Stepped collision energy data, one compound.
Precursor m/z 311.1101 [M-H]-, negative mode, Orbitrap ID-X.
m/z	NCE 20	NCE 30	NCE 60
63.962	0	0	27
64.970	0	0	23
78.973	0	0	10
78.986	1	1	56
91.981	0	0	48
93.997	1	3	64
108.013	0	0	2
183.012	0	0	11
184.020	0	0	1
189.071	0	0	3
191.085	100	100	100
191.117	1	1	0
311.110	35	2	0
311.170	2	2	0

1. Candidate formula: C11H24N2O4S2
2. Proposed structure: CCCCS(=O)(=O)N1CCCCC1CNS(C)(=O)=O
